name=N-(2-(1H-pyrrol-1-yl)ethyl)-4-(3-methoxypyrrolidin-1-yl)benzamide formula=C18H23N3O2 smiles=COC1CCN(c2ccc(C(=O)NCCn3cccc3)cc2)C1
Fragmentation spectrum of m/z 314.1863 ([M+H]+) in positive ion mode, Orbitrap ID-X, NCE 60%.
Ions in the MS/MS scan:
91.054 ... 3 | 115.054 ... 2 | 117.070 ... 4 | 118.065 ... 7 | 132.044 ... 2
143.073 ... 5 | 144.081 ... 43 | 145.089 ... 8 | 161.083 ... 2 | 172.076 ... 22
176.071 ... 5 | 176.107 ... 5 | 204.102 ... 100
